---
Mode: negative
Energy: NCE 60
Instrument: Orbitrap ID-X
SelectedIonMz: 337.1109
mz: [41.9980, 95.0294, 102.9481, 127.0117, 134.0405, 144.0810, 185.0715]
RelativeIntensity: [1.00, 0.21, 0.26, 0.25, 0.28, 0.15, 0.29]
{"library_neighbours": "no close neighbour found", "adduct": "[M-H]-", "formula": "C18H15FN4O2", "fragments": "185.0715 C11H9N2O-, 134.0405 C8H5FN-, 41.9980 CNO-", "smiles": "c1cc(C)c(C)cc1N1C(=O)C2N=NN(c3ccc(F)cc3)C2C1=O", "name": "5-(3,4-DIMETHYLPHENYL)-1-(4-FLUOROPHENYL)-1H,3AH,4H,5H,6H,6AH-PYRROLO[3,4-D][1,2,3]TRIAZOLE-4,6-DIONE"}
